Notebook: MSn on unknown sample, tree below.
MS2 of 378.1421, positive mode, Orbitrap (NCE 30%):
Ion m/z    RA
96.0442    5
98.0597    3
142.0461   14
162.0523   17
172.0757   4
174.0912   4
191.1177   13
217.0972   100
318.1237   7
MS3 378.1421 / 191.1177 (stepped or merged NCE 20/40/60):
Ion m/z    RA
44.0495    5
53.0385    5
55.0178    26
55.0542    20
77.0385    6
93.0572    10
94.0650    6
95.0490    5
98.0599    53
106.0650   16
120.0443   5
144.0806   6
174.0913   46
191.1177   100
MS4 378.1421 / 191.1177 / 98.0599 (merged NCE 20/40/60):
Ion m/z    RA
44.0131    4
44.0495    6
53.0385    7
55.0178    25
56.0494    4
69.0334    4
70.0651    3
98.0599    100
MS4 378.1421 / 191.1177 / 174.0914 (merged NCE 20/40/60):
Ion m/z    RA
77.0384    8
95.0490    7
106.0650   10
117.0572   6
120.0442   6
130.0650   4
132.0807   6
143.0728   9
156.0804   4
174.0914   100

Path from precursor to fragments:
C19H19F3N3O2+, minus C8H4F3NO gives C11H15N2O+, minus C6H7N gives C5H8NO+
C19H19F3N3O2+, minus C8H4F3NO gives C11H15N2O+, minus H3N gives C11H12NO+
1. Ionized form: [M+H]+
2. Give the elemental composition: C19H18F3N3O2
3. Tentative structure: O=C(NCC1CC(=O)N(c2ccccc2)C1)Nc1ccccc1C(F)(F)F
